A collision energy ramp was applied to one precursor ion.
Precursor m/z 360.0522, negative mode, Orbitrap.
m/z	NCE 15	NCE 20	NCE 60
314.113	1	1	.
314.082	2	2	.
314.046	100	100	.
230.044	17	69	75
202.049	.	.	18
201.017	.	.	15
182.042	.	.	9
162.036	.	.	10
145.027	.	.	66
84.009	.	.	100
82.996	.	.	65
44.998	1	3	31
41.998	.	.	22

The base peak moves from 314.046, C14H11F3NO2S-, at the lowest energy to 84.009, C3H2NO2-, at the highest.
ADDUCT: [M+HCOO]-
FRAGMENTS: 314.046 C14H11F3NO2S-; 230.044 C10H7F3NO2-; 202.049 C9H7F3NO-; 162.036 C9H5FNO-; 145.027 C7H4F3-; 84.009 C3H2NO2-; 82.996 C4H3S-; 41.998 CNO-
FORMULA: C14H12F3NO2S
SMILES: O=C(NCC(O)c1cccs1)c1cccc(C(F)(F)F)c1
